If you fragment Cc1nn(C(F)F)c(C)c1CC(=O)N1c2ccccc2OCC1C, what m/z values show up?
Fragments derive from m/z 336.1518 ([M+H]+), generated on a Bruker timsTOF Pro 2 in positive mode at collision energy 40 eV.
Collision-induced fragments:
strong (>30%): 109.0768 159.0737 [C7H9F2N2+]
medium (5-30%): 119.0548 120.0453 120.0815 139.0672 150.0921 167.0622 187.0681 [C8H9F2N2O+] 227.1180 316.1452 [C17H19FN3O2+] 336.1517 [C17H20F2N3O2+]
weak (<5%): 94.0660 141.0833 148.0763 180.0824 228.1022 241.1341 274.1340 [C15H17FN3O+] 296.1387 [C17H18N3O2+]
